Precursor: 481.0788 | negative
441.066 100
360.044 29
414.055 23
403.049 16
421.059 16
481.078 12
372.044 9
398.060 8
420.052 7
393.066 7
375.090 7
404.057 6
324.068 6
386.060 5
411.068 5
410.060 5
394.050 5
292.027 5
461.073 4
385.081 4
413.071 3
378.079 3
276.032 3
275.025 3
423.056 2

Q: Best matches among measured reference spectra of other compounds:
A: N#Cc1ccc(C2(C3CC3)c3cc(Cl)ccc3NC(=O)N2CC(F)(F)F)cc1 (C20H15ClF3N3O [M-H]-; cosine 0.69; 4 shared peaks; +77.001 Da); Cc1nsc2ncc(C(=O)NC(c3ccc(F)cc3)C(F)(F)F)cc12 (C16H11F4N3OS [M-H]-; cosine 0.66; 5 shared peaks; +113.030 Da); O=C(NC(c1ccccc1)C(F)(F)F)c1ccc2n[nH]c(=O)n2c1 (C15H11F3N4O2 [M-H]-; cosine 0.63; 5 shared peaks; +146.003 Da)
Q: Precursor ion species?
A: [M-H]-
Q: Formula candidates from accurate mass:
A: C23H14ClF3N6O (-1.9 ppm), C15H29ClFN2O6PS2 (-3.4 ppm), C22H21ClF2N2O4S (-3.7 ppm); 248 CHNOPSFCl formulas within 5 ppm
Q: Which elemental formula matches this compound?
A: C23H14ClF3N6O
Q: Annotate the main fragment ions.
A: 461.073 C23H12ClF2N6O-, 441.066 C23H11ClFN6O-, 421.059 C23H10ClN6O-, 413.071 C22H11ClFN6-, 394.050 C22H9ClN5O-, 393.066 C22H10ClN6-
Q: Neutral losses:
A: FH (hydrogen fluoride) to 461.073
Q: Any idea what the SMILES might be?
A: [O-][n+]1cccc(-c2nc3c(Cl)cccc3cc2C(Nc2ncnc3cccnc23)C(F)(F)F)c1
Q: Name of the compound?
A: Seletalisib
Q: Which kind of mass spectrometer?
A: Orbitrap ID-X, MSn scans merged into one pseudo-MS2
Q: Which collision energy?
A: NCE 20/30/40/60 merged
